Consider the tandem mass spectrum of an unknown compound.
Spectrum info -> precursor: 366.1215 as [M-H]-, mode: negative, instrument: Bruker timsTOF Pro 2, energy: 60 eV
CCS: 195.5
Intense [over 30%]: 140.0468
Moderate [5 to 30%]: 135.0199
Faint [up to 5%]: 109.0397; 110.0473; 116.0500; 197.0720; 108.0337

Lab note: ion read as [M-H]-, so M = 366.1215 + 1.0073 = 367.1288 Da.
10 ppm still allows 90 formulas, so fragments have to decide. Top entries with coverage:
C15H18FN5O5 -1.1 ppm, 100%
C18H17N5O4 +2.0 ppm, 100%
C16H22N3O5P -2.5 ppm, 100%
Parsimony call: C18H17N5O4 (+2.0 ppm, RDBE 13) beats C15H18FN5O5, which covers the fragments equally but needs more heteroatom kinds.
Formulas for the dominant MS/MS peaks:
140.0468 C5H6N3O2-, loss of C13H10N2O2
135.0199 C6H3N2O2-, loss of C12H13N3O2
109.0397 C5H5N2O-, loss of C13H11N3O3
Fragments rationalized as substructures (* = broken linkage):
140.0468 *n1nc(C)c([N+](=O)[O-])c1C
135.0199 *C(=O)Nc1ncccc1O
109.0397 *Nc1ncccc1O
Annotation: Cc1nn(Cc2ccc(C(=O)Nc3ncccc3O)cc2)c(C)c1[N+](=O)[O-], C18H17N5O4
